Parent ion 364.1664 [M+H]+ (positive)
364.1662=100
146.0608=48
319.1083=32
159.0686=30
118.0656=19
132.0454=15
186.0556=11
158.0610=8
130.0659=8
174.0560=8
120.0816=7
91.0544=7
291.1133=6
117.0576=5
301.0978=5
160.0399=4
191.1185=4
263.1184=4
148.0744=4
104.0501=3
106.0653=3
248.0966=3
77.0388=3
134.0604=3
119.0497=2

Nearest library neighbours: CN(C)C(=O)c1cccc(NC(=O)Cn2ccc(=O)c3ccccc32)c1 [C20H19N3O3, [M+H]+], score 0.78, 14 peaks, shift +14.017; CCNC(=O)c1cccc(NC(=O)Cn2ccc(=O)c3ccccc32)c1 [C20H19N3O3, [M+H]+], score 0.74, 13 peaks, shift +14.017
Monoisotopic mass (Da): 363.1583
Empirical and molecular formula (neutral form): C21H21N3O3
Annotation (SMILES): CCNC(=O)c1ccc(C)c(NC(=O)Cn2ccc(=O)c3ccccc32)c1
Instrument: Bruker timsTOF Pro 2
Collision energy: 20/40/60 eV combined
Collision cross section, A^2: 182.8
